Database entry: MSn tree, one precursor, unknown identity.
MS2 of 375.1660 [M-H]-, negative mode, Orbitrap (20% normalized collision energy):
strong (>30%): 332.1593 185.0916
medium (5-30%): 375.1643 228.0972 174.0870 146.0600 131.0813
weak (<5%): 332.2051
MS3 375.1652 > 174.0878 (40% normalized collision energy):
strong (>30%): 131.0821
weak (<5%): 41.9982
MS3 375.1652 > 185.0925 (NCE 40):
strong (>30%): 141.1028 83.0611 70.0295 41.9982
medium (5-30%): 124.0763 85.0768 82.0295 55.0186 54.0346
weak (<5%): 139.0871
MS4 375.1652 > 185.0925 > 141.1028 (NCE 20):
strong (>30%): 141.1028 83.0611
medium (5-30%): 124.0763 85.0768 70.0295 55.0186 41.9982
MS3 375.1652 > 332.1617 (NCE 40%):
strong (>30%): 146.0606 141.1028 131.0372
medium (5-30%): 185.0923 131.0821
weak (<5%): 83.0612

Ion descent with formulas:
C18H23N4O5- -(C12H11NO2)-> C6H12N3O3-
C18H23N4O5- -(C10H10N2O2)-> C8H13N2O3- -(CO2)-> C7H13N2O-
C18H23N4O5- -(CHNO)-> C17H22N3O4-
1. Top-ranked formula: C18H24N4O5
2. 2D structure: COc1cccc2ccn(CCC(=O)NC(CCCNC(N)=O)C(=O)O)c12
